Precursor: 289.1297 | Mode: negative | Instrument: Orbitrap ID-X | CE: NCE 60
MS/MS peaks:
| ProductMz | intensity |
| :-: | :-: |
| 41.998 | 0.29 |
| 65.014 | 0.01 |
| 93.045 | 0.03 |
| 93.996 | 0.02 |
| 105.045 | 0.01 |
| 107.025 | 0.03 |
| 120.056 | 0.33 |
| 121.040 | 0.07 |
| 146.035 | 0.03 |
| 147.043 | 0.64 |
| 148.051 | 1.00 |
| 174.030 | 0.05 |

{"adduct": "[M-H]-", "formula": "C14H18N4O3", "smiles": "O=C(CN1CCCC1CO)Nc1ccc2[nH]c(=O)[nH]c2c1"}
